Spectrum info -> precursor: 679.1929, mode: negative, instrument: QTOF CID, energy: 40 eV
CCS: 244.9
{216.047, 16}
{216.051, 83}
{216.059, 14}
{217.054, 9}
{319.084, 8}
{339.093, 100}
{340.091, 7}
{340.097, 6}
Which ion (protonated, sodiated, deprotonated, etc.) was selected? [2M-H]-
Molecular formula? C14H17FN4O3S
